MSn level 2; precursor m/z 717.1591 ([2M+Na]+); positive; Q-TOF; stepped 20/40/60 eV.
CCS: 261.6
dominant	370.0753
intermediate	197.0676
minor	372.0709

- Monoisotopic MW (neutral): 347.0852
- Candidate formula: C15H14FN5O2S
- Which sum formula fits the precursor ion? C30H28F2N10NaO4S2+
